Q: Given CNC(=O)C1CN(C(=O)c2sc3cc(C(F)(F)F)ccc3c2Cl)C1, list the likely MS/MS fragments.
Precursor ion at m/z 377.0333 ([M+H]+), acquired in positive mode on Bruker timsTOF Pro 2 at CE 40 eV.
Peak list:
strong (>30%): 262.955
medium (5-30%): 86.060 234.960
weak (<5%): 116.071
